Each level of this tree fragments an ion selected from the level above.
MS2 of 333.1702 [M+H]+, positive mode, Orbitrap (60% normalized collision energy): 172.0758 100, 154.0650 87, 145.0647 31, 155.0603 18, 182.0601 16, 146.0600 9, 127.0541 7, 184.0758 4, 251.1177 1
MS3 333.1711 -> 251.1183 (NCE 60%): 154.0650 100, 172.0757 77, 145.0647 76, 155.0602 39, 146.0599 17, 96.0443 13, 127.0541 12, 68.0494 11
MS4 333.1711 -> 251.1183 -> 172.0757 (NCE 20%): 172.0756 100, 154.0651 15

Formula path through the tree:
C20H21N4O+ -(C4H6N2)-> C16H15N2O+
Best-fit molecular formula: C20H20N4O
Which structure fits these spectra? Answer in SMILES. Cc1cnn(C2CCN(C(=O)c3cncc(-c4ccccc4)c3)C2)c1
